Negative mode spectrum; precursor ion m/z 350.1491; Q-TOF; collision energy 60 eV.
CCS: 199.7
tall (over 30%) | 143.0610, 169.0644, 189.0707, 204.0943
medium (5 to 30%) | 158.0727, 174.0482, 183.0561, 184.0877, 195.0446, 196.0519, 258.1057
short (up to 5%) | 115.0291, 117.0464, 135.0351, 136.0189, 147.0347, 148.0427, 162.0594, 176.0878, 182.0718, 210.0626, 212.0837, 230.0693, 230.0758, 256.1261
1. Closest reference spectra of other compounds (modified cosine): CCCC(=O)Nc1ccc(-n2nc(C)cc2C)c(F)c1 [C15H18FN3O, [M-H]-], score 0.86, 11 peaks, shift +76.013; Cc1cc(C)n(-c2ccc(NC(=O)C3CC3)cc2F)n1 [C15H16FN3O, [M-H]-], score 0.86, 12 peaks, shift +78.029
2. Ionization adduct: [M-H]-
3. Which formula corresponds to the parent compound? C18H20F3N3O
4. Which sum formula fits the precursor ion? C18H19F3N3O-
5. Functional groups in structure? amide; benzene ring; pyrazole; aryl fluoride
6. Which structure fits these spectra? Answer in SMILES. Cc1cc(C)n(-c2ccc(NC(=O)C3CCC(F)(F)CC3)cc2F)n1
